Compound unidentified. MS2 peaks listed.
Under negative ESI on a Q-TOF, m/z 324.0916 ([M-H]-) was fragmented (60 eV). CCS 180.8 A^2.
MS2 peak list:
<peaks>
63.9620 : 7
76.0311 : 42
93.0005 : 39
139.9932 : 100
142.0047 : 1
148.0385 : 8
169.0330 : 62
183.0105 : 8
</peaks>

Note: [M-H]- assumed; M = 324.0916 + 1.0073 = 325.0989 Da.
Formula: C15H19NO5S, +1.5 ppm, RDBE 7 (one of 58 candidates at 10 ppm).
Peak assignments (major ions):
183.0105 C8H7O3S-, loss of C7H11NO2
169.0330 C8H9O2S-, loss of C7H9NO3
139.9932 C6H4O2S-, loss of C9H14NO3
93.0005 C2H5O2S-, loss of C13H13NO3
76.0311 C6H4-, loss of C9H14NO5S
63.9620 O2S-, loss of C15H18NO3
Annotation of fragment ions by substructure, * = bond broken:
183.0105 *CS(=O)(=O)c1ccc(C(*)=O)cc1
169.0330 *c1ccc(S(=O)(=O)CC)cc1
139.9932 *c1ccc(S(*)(=O)=O)cc1
93.0005 *S(=O)(=O)CC
The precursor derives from 1-[4-(ethanesulfonyl)benzoyl]piperidine-3-carboxylic acid (C15H19NO5S), SMILES C(C)S(=O)(=O)c1ccc(C(=O)N2CCCC(C(=O)O)C2)cc1.
Note: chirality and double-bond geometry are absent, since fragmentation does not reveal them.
